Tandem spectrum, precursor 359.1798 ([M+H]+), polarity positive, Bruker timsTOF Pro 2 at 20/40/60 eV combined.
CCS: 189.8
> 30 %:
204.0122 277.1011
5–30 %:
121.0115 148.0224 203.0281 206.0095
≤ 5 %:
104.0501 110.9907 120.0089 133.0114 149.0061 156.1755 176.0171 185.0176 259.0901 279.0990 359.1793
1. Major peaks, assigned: 277.1011 C14H17N2O2S+; 204.0122 C10H6NO2S+; 203.0281 C10H7N2OS+; 148.0224 C8H6NS+; 120.0089 C6H2NO2+
2. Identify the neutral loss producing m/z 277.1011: C6H10
3. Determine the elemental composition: C20H26N2O2S
4. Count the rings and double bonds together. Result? 9
5. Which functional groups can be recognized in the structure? amide, pyridine, thiophene
6. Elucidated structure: CC(C)CN(C(=O)c1ccc(-c2cccs2)[nH]c1=O)C1CCCCC1
